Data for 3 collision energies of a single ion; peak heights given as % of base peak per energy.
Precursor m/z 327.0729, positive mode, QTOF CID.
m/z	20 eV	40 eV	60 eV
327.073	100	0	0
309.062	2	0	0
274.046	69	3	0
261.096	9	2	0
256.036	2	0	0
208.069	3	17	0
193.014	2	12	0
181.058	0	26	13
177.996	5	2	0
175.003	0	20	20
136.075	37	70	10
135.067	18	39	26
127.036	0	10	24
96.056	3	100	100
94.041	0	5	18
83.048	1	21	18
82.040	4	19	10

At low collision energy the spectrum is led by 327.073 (C13H13F2N4O2S+); at high energy, 96.056 (C4H6N3+) takes over.
{"adduct": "[M+H]+", "fragments": "274.046 C10H10F2N3O2S+, 175.003 C7H5F2OS+, 127.036 C7H5F2+, 96.056 C4H6N3+, 94.041 C4H4N3+, 82.040 C3H4N3+", "formula": "C13H12F2N4O2S", "name": "N-[1-(2-cyanoethyl)-1H-pyrazol-3-yl]-2,5-difluoro-4-methylbenzene-1-sulfonamide", "smiles": "Cc1cc(F)c(S(=O)(=O)Nc2ccn(CCC#N)n2)cc1F"}
